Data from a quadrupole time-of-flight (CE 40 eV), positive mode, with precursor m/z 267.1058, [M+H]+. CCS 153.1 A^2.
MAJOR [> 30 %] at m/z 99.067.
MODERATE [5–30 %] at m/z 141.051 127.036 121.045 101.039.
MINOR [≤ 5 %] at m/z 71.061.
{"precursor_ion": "C12H13F2N4O+", "fragments": "141.051 C8H7F2+; 127.036 C7H5F2+; 99.067 C3H7N4+", "formula": "C12H12F2N4O", "name": "3-(2,4-difluorophenyl)-N-(4-methyl-4H-1,2,4-triazol-3-yl)propanamide", "smiles": "Cn1cnnc1NC(=O)CCc1ccc(F)cc1F"}
